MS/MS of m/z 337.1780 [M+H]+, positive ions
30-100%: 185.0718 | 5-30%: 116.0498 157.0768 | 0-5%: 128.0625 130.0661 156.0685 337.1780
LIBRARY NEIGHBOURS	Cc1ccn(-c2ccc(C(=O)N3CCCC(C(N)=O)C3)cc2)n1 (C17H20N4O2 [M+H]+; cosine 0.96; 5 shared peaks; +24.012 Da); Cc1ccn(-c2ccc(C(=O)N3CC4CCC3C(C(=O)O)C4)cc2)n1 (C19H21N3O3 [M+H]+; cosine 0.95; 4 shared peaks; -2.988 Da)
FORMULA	C18H20N6O
SMILES	CCc1nnc2n1CCN(C(=O)c1ccc(-n3ccc(C)n3)cc1)C2
INSTRUMENT	Bruker timsTOF Pro 2
COLLISION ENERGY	40 eV
CCS	190.6
